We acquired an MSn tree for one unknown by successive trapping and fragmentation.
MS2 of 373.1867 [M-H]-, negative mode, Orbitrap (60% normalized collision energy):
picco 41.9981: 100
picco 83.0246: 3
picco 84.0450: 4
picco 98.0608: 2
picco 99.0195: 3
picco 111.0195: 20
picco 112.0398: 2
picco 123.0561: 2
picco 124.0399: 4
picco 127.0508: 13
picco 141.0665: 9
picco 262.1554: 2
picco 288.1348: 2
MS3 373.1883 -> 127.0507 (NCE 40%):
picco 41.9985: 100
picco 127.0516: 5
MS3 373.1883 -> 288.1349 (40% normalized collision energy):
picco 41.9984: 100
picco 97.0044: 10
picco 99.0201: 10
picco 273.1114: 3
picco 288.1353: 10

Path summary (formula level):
C19H25N4O4- -(C14H18N2O2)-> C5H7N2O2-
C19H25N4O4- -(C4H7NO)-> C15H18N3O3-
1. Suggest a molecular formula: C19H26N4O4
2. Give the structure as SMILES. C1(=O)N(CC(=O)NC2CCN(c3ccccc3OC)CC2)C(=O)NC1(C)C
